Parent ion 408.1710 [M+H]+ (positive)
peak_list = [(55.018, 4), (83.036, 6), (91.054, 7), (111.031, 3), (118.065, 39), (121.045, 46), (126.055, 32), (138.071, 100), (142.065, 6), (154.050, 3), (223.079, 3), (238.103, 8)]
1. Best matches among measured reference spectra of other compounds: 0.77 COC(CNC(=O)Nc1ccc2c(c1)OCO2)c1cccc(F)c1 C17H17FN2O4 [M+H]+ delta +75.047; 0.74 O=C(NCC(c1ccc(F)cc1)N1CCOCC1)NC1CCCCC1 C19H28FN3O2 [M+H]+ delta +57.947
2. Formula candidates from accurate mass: C18H31ClFN3S2 (+1.3 ppm), C23H22FN3O3 (-2.0 ppm), C14H24F2N7O3P (-2.2 ppm), C19H18FN9O (+4.6 ppm), C12H26N9O3PS (+5.0 ppm); 66 CHNOPSFCl formulas within 5 ppm
3. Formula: C23H22FN3O3
4. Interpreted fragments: 238.103 C16H13FN+, 142.065 C10H8N+, 138.071 C8H9FN+, 126.055 C6H8NO2+, 121.045 C8H6F+, 118.065 C8H8N+, 91.054 C7H7+, 83.036 C4H5NO+
5. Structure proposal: COc1cc(CCC(=O)NCC(c2ccc(F)cc2)c2c[nH]c3ccccc23)on1
6. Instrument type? Orbitrap ID-X
7. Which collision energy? 60% (normalized)
